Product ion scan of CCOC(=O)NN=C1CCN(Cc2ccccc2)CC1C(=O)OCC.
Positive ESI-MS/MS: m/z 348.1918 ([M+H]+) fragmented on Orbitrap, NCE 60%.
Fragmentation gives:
pk 120.0805 5 = C8H10N+
pk 111.0549 19 = C5H7N2O+
pk 91.0539 100 = C7H7+
pk 83.0601 2 = C4H7N2+
pk 57.0445 2 = C2H5N2+
